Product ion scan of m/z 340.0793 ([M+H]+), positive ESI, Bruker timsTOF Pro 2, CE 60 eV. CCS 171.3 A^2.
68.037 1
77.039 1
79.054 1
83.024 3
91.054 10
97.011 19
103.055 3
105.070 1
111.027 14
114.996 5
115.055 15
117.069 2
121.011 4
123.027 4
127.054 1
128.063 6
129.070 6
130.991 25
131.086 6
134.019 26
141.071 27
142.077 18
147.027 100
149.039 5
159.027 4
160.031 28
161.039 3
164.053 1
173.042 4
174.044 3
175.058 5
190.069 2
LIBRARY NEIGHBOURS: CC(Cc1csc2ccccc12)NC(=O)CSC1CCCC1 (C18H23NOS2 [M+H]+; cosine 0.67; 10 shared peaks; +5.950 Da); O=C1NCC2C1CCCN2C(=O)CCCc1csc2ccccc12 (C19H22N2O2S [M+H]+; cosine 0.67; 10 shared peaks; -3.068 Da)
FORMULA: C14H17N3O3S2
PRECURSOR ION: C14H18N3O3S2+
RDBE: 8
SMILES: O=S(=O)(c1ncc[nH]1)N1CCC2(CC1)OCCc1ccsc12
NAME: 1-(1H-imidazole-2-sulfonyl)-4',5'-dihydrospiro[piperidine-4,7'-thieno[2,3-c]pyran]
